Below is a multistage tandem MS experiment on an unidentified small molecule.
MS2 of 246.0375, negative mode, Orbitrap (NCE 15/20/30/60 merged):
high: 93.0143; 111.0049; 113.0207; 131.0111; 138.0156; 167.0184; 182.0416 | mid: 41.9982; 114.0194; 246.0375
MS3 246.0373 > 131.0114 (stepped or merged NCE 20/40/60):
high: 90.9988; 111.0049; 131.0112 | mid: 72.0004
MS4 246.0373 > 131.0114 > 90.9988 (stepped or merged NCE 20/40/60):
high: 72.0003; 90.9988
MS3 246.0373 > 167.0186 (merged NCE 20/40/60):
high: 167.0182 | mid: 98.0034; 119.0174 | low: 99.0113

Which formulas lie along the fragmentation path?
C10H7F3NO3- -(C4H5NO3)-> C6H2F3- -(F2H2)-> C6F-
C10H7F3NO3- -(C2H4FO2)-> C8H3F2NO-
- Which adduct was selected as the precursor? [M-H]-
- Molecular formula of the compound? C10H8F3NO3
- Output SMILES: CC(NC(=O)c1ccc(F)c(F)c1F)C(=O)O
